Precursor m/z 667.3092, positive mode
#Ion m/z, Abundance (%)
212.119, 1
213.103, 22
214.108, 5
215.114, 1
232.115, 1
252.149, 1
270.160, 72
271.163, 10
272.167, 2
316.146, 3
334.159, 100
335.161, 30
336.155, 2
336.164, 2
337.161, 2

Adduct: [2M+H]+
Formula: C17H23N3O2S
Fragments: 270.160 C16H20N3O+, 213.103 C13H13N2O+
Smiles: Cc1cc(C)cc(-n2nc(C(=O)NCC(C)S(C)=O)cc2C)c1
Instrument: Bruker timsTOF Pro 2
Collision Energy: 20/40/60 eV combined
Ccs: 242.0
